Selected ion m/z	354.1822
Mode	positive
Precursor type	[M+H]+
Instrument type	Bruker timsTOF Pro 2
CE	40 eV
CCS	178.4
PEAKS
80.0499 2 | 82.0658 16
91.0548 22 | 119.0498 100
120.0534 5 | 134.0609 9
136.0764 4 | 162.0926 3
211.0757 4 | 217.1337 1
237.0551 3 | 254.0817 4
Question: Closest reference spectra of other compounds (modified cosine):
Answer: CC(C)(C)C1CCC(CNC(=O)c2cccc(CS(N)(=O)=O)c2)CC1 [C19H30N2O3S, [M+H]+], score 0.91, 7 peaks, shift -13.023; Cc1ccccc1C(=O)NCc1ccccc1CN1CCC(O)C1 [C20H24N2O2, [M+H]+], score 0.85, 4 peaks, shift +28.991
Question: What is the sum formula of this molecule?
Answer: C20H23N3O3
Question: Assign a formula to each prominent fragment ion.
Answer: 211.0757 C14H11O2+, 134.0609 C8H8NO+, 119.0498 C8H7O+, 91.0548 C7H7+, 82.0658 C5H8N+
Question: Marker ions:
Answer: 91.0548 = benzyl/tropylium
Question: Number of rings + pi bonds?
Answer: 11
Question: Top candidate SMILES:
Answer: NC(=O)c1ccccc1OCc1cccc(C(=O)N2CCC(N)CC2)c1
Question: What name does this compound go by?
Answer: 2-{[3-(4-aminopiperidine-1-carbonyl)phenyl]methoxy}benzamide
